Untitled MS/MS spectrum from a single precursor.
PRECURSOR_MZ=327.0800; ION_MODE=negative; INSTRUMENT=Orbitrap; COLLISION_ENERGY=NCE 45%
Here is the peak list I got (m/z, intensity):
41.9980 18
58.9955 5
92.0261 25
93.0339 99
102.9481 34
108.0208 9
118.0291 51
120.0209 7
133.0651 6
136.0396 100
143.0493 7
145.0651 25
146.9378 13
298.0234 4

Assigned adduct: [M-H]-. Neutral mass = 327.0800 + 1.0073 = 328.0873 Da.
formula_candidates=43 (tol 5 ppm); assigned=C17H16N2O3S; error=-2.7 ppm; rdbe=11
Product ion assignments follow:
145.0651 C10H9O-, loss of C7H6N2O2S
136.0396 C7H6NO2-, loss of C10H9NOS
133.0651 C9H9O-, loss of C8H6N2O2S
120.0209 C7H4O2-, loss of C10H11N2OS
118.0291 C7H4NO-, loss of C10H11NO2S
93.0339 C6H5O-, loss of C11H10N2O2S
92.0261 C6H4O-, loss of C11H11N2O2S
58.9955 C2H3S-, loss of C15H12N2O3
41.9980 CNO-, loss of C16H15NO2S; cyanate
Output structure O=C(NN=Cc1cccc(OC2CSC2)c1)c1ccccc1O, formula C17H16N2O3S.
